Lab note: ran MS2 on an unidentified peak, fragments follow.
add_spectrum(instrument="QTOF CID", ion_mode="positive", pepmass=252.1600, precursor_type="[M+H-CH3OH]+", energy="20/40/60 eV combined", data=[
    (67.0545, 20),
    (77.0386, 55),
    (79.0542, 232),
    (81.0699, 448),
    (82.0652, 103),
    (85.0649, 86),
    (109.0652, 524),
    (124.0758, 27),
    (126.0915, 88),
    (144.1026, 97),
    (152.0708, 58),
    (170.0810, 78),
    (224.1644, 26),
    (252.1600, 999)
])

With [M+H-CH3OH]+ as the ion type, we get M = 252.1600 + 31.0189 = 283.1789.
Considering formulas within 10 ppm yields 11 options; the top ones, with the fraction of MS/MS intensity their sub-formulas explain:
C15H25NO4 +2.0 ppm, 100%
C9H26N5O3P +5.7 ppm, 51%
C8H22FN7O3 +7.5 ppm, 55%
Best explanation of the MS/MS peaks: C15H25NO4 (+2.0 ppm, RDBE 4).
Fragments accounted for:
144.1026 C7H14NO2+, loss of C7H8O
109.0652 C7H9O+, loss of C7H13NO2
82.0652 C5H8N+, loss of C9H14O3
81.0699 C6H9+, loss of C8H13NO3
79.0542 C6H7+, loss of C8H15NO3
Substructures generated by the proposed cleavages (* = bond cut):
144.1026 *N1CCC(CC(=O)O)CC1
109.0652 *C(=O)C1(*)CCCCC1
82.0652 *C1CCN(*)CC1
81.0699 *C1(*)CCCCC1
We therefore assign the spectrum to COC1(C(=O)N2CCC(CC(=O)O)CC2)CCCCC1, a compound of formula C15H25NO4.
